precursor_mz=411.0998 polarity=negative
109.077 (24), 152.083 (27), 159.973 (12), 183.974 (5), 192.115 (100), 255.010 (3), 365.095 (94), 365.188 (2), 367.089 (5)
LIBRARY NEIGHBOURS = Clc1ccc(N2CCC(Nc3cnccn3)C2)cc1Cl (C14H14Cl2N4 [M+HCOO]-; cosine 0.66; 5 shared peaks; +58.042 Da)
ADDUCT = [M+HCOO]-
NEUTRAL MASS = 366.1014
CANDIDATE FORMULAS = C17H20Cl2N4O (+0.5 ppm), C11H25F2N2O3PS2 (+1.0 ppm), C14H20ClF5O3 (-1.4 ppm); 133 CHNOPSFCl formulas within 10 ppm
FORMULA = C17H20Cl2N4O
NEUTRAL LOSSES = CH2O2 (formic acid from the adduct) to 365.095
SMILES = c1cc(Cl)cc(Cl)c1N1CCC(NC(=O)c2cn(C)nc2CC)C1
NAME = N-[1-(2,4-dichlorophenyl)pyrrolidin-3-yl]-3-ethyl-1-methyl-1H-pyrazole-4-carboxamide
INSTRUMENT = Bruker timsTOF Pro 2
COLLISION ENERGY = 40 eV
CCS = 199.8
